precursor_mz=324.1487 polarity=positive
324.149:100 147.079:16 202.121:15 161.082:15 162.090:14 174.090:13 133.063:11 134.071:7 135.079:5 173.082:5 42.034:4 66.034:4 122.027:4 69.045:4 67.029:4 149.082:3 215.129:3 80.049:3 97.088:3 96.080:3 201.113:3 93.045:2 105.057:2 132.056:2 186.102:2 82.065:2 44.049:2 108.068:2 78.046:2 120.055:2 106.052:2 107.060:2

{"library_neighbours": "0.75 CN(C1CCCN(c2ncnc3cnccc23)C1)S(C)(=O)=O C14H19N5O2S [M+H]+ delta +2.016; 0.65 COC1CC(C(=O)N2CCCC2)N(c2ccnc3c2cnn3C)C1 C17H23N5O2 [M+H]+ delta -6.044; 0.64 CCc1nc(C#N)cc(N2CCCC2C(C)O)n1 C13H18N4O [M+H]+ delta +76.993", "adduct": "[M+H]+", "candidate_formulas": "C14H21N5O2S (-0.5 ppm), C14H27ClNO3P (-0.9 ppm), C15H27Cl2NO2 (-1.4 ppm); 17 CHNOPSFCl formulas within 5 ppm", "formula": "C14H21N5O2S", "fragments": "202.121 C11H14N4+; 162.090 C8H10N4+; 161.082 C8H9N4+", "rdbe": "7", "groups": "sulfonamide; piperidine; pyrazole; pyrimidine", "smiles": "Cc1cc(N2CCCC(N(C)S(C)(=O)=O)C2)n2nccc2n1", "instrument": "Orbitrap ID-X, MSn scans merged into one pseudo-MS2", "collision_energy": "NCE 20/40/45/60 merged"}
